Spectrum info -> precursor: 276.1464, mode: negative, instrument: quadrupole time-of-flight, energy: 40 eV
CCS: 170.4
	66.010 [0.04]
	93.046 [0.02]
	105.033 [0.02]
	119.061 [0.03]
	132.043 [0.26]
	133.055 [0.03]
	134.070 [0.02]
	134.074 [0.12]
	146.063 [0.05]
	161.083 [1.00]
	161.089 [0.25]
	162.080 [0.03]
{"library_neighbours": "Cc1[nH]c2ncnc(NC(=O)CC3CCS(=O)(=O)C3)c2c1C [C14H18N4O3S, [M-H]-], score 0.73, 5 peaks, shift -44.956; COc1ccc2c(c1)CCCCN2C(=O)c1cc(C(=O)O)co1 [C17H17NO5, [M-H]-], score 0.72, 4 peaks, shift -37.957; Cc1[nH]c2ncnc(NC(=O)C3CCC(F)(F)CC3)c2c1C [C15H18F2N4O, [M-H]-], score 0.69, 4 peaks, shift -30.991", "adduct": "[M-H]-", "candidate_formulas": "C13H19N5O2 (-0.7 ppm), C8H19F4N5O (+4.0 ppm), C12H23NO6 (+4.1 ppm); 10 CHNOPSFCl formulas within 10 ppm", "formula": "C13H19N5O2", "smiles": "CCCc1cc(N(CCC)CC(=O)O)n2ncnc2n1"}
